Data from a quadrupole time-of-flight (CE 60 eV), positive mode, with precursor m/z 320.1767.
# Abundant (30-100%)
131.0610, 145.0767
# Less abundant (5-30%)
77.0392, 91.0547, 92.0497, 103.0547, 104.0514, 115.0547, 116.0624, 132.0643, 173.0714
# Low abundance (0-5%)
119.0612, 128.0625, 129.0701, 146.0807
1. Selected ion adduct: [M+H]+
2. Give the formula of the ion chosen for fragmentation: C20H22N3O+
3. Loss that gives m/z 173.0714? C10H13N
4. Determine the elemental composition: C20H21N3O
5. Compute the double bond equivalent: 12
6. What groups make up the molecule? amide, benzene ring, imidazole
7. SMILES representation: O=C(CCc1nc2ccccc2[nH]1)NCC1(c2ccccc2)CC1
